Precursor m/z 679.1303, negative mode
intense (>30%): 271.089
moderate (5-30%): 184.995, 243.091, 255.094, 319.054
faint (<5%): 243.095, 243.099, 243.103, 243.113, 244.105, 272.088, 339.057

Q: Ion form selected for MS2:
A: [2M-H]-
Q: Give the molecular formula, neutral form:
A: C15H14F2N2O3S
Q: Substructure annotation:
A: amide, sulfonamide, benzene ring, aryl fluoride
Q: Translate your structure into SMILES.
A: c1ccc(C(N)=O)cc1CNS(=O)(=O)Cc1c(F)cccc1F
Q: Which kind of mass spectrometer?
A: Bruker timsTOF Pro 2
Q: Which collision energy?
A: 40 eV
Q: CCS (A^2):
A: 233.5
